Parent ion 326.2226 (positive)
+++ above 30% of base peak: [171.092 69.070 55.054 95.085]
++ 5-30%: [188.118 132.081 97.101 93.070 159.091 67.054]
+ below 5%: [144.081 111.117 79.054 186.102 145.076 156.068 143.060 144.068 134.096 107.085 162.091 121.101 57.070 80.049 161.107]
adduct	[M+H]+
formula	C20H27N3O
fragments	188.118 C11H14N3+; 171.092 C11H11N2+; 95.085 C7H11+; 69.070 C5H9+; 55.054 C4H7+
smiles	CC1CCCCC1CC(=O)N1CCC(C#N)(c2ccccn2)CC1
instrument	Orbitrap ID-X
collision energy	60% (normalized)
